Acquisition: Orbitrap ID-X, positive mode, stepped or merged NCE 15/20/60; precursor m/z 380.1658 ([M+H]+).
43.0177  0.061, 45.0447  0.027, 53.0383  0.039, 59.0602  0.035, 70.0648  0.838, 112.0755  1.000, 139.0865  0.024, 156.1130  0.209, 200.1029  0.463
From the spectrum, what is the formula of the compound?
C14H25N3O9
Fragment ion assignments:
200.1029 C8H14N3O3+, 112.0755 C6H10NO+, 70.0648 C4H8N+
Structure, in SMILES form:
CC1OC(OC2C(O)C(O)C(O)C(O)C2O)C(N)CC1N=C(N)C(=O)O
Best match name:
Kasuminl
